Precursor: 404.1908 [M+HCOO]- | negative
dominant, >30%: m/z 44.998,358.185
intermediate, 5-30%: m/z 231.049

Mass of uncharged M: 359.1933. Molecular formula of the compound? C16H24F3N5O. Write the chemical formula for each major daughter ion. 358.185 C16H23F3N5O-. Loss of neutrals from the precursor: CH2O2 (formic acid from the adduct) to 358.185. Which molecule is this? 4,4-dimethyl-N-(2-{[4-(trifluoromethyl)pyrimidin-2-yl]amino}ethyl)azepane-1-carboxamide. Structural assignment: C(CNc1nccc(C(F)(F)F)n1)NC(=O)N1CCCC(C)(C)CC1. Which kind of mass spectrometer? Orbitrap ID-X. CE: NCE 15.
